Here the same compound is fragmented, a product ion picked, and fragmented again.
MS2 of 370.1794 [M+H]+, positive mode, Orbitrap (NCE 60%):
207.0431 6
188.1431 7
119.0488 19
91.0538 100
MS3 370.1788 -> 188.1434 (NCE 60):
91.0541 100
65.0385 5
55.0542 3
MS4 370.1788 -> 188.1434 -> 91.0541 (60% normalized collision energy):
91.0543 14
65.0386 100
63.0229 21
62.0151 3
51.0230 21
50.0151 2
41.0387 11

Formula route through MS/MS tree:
C20H25ClN5+ -(C7H7ClN4)-> C13H18N+ -(C6H11N)-> C7H7+
1. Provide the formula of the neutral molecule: C20H24ClN5
2. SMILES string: CC1CCN(Cc2ccccc2)CC1N(C)c1nc(Cl)nc2[nH]ccc12
